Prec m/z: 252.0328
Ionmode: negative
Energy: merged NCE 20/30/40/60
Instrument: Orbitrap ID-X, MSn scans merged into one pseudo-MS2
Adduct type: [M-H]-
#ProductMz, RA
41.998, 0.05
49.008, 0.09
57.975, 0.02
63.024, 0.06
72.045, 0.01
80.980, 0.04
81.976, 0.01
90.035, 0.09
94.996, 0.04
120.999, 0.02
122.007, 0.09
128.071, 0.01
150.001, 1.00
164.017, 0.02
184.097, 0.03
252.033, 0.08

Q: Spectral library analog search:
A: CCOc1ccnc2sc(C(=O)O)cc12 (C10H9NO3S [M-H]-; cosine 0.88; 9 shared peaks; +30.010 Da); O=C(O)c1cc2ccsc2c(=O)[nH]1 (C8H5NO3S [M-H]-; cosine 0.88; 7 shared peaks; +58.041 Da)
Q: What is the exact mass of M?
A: 253.0409
Q: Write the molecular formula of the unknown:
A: C11H11NO4S
Q: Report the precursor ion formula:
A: C11H10NO4S-
Q: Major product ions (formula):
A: 150.001 C7H4NOS-; 122.007 C6H4NS-; 49.008 C4H-
Q: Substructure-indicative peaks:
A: 41.998 = cyanate
Q: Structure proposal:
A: CC(O)(Cn1ccc2sccc2c1=O)C(=O)O
